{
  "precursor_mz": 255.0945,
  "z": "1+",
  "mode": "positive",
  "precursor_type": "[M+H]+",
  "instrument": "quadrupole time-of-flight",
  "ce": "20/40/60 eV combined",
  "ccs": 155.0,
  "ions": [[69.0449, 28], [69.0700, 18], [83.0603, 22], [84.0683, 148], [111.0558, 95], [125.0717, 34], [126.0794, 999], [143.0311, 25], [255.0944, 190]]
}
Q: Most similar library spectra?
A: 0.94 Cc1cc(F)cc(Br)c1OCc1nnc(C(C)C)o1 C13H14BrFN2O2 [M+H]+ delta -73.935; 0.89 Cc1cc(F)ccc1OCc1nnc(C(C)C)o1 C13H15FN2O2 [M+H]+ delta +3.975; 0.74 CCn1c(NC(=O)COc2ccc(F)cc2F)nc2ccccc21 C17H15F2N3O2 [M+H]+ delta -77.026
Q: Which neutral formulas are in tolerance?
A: C14H16ClFO (-0.6 ppm), C12H12F2N2O2 (+2.1 ppm), C9H19ClN2O2S (+6.5 ppm), C12H15FN2OS (-6.6 ppm), C14H19ClS (-9.4 ppm); 17 CHNOPSFCl formulas within 10 ppm
Q: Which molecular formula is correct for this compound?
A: C12H12F2N2O2
Q: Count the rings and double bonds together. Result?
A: 7
Q: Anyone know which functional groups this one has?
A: benzene ring, aryl fluoride
Q: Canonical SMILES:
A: CC(C)c1nnc(COc2cc(F)ccc2F)o1
